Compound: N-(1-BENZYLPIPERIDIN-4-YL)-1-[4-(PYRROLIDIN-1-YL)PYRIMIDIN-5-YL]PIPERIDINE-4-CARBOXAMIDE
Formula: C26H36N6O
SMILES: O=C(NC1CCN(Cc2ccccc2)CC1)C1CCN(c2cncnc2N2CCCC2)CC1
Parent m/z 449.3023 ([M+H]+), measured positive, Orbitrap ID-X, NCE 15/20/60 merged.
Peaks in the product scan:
82.0650	5 <C5H8N+>
91.0541	55 <C7H7+>
123.0790	3 <C6H9N3+>
150.1024	23 <C8H12N3+>
151.1103	6 <C8H13N3+>
163.0977	3 <C8H11N4+>
172.1120	3 <C12H14N+>
174.1277	10 <C12H16N+>
231.1605	3 <C13H19N4+>
259.1552	5 <C14H19N4O+>
449.3020	100 <C26H37N6O+>
